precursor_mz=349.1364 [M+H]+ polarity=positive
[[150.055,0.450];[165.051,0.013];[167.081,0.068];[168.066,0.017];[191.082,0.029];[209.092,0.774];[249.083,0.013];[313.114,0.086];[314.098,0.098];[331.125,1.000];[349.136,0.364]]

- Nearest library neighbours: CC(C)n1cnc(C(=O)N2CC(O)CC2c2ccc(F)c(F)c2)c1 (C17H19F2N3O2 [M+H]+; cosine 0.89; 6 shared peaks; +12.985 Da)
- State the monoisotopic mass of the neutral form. 348.1285
- Formula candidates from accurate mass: C11H24ClF2N4O2P (-0.6 ppm), C18H18F2N2O3 (+1.7 ppm), C15H25ClF4S (-3.0 ppm), C12H19F2N6O2P (+4.6 ppm), C12H21ClN6O4 (-6.2 ppm); 84 CHNOPSFCl formulas within 10 ppm
- Empirical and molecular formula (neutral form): C18H18F2N2O3
- Assign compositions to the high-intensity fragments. 331.125 C18H17F2N2O2+; 209.092 C10H13N2O3+; 150.055 C8H8NO2+
- Enter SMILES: O=C(c1coc(C2CCC2)n1)N1CC(O)CC1c1cc(F)ccc1F
- Instrument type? Bruker timsTOF Pro 2
- Energy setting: 20 eV
- Collision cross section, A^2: 179.6
